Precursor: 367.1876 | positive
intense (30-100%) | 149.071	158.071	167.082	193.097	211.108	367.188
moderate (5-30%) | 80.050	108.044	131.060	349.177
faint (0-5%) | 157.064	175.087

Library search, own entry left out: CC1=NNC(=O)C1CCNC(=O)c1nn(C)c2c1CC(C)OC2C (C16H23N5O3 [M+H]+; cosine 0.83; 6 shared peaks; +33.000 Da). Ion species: [M+H]+. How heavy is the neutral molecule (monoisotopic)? 366.1804. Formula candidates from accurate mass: C19H22N6O2 (-0.3 ppm), C11H24ClFN10O (-1.1 ppm), C17H35O2PS2 (-3.5 ppm), C24H27FS (-3.9 ppm); 30 CHNOPSFCl formulas within 5 ppm. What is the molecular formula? C19H22N6O2. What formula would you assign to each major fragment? 193.097 C10H13N2O2+; 167.082 C8H11N2O2+; 158.071 C9H8N3+; 149.071 C8H9N2O+; 131.060 C8H7N2+. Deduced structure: CC1Cc2c(C(=O)NCc3cccnc3-n3ccnc3)nn(C)c2C(C)O1. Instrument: Orbitrap ID-X. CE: stepped or merged NCE 20/45/60.
